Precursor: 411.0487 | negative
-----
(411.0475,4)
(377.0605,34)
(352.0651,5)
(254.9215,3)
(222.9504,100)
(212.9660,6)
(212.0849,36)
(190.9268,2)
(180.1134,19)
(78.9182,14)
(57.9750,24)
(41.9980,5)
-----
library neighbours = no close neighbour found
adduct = [M-H]-
neutral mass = 412.0569
formula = C16H21BrN4O2S
fragments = 212.0849 C9H14N3OS-, 78.9182 Br-, 57.9750 CNS-, 41.9980 CNO-
diagnostic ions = 78.9182 = bromide, 41.9980 = cyanate
groups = amide, tertiary amine, benzene ring, piperidine, aryl bromide
smiles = O=C(CCN1CCCCC1)NNC(=S)NC(=O)c1ccc(Br)cc1
instrument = Orbitrap ID-X
collision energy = merged NCE 20/30/60
